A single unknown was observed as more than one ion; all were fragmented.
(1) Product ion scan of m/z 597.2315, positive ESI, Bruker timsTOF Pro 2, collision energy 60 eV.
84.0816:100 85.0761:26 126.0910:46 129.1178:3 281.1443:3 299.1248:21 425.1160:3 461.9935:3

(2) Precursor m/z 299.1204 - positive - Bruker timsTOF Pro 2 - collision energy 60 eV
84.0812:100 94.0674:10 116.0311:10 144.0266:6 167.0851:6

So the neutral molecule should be 298.1121 from 597.2315 as [2M+H]+; 298.1131 from 299.1204 as [M+H]+.
FORMULA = C14H16F2N2O3
FRAGMENTS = from the [M+H]+ precursor, 144.0266 C6H4F2NO+; 116.0311 C5H4F2N+; 84.0812 C5H10N+
SMILES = N(C(=O)C1(C)CCN(C(C)=O)C1)c1cc(F)cc(F)c1O
